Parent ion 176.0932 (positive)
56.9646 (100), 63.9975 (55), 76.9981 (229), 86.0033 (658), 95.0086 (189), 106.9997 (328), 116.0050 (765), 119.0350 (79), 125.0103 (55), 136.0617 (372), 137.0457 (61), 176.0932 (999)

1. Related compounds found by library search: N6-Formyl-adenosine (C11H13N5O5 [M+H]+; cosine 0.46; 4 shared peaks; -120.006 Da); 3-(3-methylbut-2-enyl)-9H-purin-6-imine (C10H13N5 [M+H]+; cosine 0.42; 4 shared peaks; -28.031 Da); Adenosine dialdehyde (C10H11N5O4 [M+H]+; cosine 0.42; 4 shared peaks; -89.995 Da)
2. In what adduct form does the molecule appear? [M+H]+
3. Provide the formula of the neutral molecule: C8H9N5
4. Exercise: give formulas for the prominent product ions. 136.0617 C5H6N5+; 119.0350 C5H3N4+
5. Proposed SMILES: c1nc2c(N)ncnc2n1C=CC
6. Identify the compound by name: (Z)-9-Propenyladenine
7. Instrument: Orbitrap ID-X
8. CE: stepped or merged NCE 20/45/60
